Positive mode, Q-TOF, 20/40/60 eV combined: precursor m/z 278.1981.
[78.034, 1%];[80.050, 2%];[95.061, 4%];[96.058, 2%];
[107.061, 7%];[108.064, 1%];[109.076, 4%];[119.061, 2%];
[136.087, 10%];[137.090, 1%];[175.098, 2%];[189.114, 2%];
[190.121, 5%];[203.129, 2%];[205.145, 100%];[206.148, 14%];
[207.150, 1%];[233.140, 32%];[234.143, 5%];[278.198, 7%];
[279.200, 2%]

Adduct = [M+H]+
Formula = C14H23N5O
Fragments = 233.140 C12H17N4O+; 205.145 C11H17N4+; 136.087 C7H10N3+; 109.076 C6H9N2+; 107.061 C6H7N2+; 95.061 C5H7N2+
Name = 1-[4-(dimethylamino)-6-methylpyrimidin-2-yl]-N,N-dimethylpyrrolidine-2-carboxamide
Smiles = Cc1cc(N(C)C)nc(N2CCCC2C(=O)N(C)C)n1
